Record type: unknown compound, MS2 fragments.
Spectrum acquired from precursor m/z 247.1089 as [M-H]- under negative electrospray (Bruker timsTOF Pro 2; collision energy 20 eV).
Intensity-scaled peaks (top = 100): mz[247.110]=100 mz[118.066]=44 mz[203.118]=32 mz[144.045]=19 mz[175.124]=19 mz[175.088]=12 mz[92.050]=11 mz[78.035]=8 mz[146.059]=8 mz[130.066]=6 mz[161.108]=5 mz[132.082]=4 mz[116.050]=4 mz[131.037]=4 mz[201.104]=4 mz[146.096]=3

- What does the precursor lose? CO2 (carbon dioxide) to 203.118
- Which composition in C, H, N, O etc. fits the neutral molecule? C13H16N2O3
- Annotated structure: C1C(C(=O)N(C)C(C)C(=O)O)C1c1cccnc1
